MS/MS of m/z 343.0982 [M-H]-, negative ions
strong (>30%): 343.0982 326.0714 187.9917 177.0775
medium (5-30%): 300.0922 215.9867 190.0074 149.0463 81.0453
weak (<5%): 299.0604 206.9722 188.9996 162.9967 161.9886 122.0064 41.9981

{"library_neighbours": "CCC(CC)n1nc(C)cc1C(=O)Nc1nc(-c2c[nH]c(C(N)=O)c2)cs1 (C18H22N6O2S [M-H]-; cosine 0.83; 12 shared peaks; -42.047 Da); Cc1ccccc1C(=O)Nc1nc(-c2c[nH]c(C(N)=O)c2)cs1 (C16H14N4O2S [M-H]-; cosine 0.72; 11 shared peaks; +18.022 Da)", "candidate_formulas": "C15H16N6O2S (-0.2 ppm), C7H17F5N6O2S (+0.3 ppm), C15H22ClN2O3P (-0.5 ppm), C10H20N2O11 (-3.6 ppm), C20H21FS2 (-4.1 ppm); 46 CHNOPSFCl formulas within 5 ppm", "formula": "C15H16N6O2S", "diagnostic_ions": "41.9981 = cyanate", "name": "N-[4-(5-carbamoyl-1H-pyrrol-3-yl)-1,3-thiazol-2-yl]-1-ethyl-3-methyl-1H-pyrazole-5-carboxamide", "smiles": "CCn1nc(C)cc1C(=O)Nc1nc(-c2c[nH]c(C(N)=O)c2)cs1", "instrument": "Orbitrap ID-X", "collision_energy": "stepped or merged NCE 20/30/60"}
